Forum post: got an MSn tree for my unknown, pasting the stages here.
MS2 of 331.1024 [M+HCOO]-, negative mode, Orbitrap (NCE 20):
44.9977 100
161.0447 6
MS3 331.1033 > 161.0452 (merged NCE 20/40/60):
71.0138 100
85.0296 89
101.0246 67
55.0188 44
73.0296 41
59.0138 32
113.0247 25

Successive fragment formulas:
C14H19O9- -(C8H10O4)-> C6H9O5-
FORMULA: C13H18O7
CLASS: Organic oxygen compounds > Organooxygen compounds
NAME: Methylarbutin
SMILES: C1(O)C(CO)OC(Oc2ccc(OC)cc2)C(O)C1O
REPORTED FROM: Arctostaphylos uva-ursi
